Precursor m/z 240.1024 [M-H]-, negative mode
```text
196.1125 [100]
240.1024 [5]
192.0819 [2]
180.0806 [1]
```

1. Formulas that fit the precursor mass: C7H19N3O4S (+0.2 ppm), C15H15NO2 (-2.5 ppm), C10H15F4NO (+2.9 ppm), C7H17ClFN5O (-3.7 ppm), C8H12FN7O (+3.9 ppm); 7 CHNOPSFCl formulas within 5 ppm
2. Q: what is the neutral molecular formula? C15H15NO2
3. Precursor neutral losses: CO2 (carbon dioxide) to 196.1125
4. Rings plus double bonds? 9
5. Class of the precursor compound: Benzoic acids and derivatives
6. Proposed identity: mefenamic acid
7. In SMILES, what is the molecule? Cc1cccc(Nc2ccccc2C(=O)O)c1C
8. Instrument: Orbitrap ID-X
9. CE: 30% (normalized)
